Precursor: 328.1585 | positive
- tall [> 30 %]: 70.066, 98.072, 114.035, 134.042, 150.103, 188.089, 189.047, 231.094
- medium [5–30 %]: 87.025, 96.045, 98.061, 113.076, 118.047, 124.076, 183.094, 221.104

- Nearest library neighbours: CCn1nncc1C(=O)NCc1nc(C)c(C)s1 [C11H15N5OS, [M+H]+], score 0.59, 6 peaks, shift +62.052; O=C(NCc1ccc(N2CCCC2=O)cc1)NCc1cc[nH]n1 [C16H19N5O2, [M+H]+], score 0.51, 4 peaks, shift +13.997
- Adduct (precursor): [M+H]+
- Which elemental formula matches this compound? C14H19F2N5O2
- Sum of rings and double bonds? 7
- Structural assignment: Cn1ccc(N2CCCC(NC(=O)NC3CC(F)(F)C3)C2=O)n1
- Which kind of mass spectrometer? Bruker timsTOF Pro 2
- Collision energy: 40 eV
- Collision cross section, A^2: 172.3
